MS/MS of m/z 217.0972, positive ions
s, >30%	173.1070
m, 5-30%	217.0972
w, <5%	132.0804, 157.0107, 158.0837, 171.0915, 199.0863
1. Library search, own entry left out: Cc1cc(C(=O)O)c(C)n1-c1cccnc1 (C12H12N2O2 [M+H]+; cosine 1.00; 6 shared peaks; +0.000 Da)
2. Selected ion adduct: [M+H]+
3. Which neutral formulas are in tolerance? C12H12N2O2 (+0.2 ppm), C9H16ClF3 (+3.1 ppm), C7H15F3N2S (-4.1 ppm), C7H13ClN6 (+4.2 ppm)
4. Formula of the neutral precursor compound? C12H12N2O2
5. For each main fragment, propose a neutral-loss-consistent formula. 173.1070 C11H13N2+
6. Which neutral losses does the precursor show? CO2 (carbon dioxide) to 173.1070
7. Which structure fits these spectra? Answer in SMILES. Cc1cc(C(=O)O)c(C)n1-c1ccccn1
8. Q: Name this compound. 2,5-dimethyl-1-(pyridin-2-yl)-1H-pyrrole-3-carboxylic acid
9. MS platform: Orbitrap ID-X
10. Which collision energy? 20% (normalized)
